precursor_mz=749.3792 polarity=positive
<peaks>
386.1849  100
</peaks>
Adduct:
[2M+Na]+
Give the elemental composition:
C22H25N3O2
Fragment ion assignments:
386.1849 C22H25N3NaO2+
Which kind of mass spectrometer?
Bruker timsTOF Pro 2
Which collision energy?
stepped 20/40/60 eV
